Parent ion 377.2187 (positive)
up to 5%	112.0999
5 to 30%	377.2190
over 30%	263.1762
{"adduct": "[M+H]+", "formula": "C19H28N4O4", "fragments": "263.1762 C15H23N2O2+", "rdbe": "8", "smiles": "COCc1noc(C(C)N2CCN(Cc3cc(OC)cc(OC)c3)CC2)n1", "instrument": "Bruker timsTOF Pro 2", "collision_energy": "20 eV", "ccs": "189.4"}
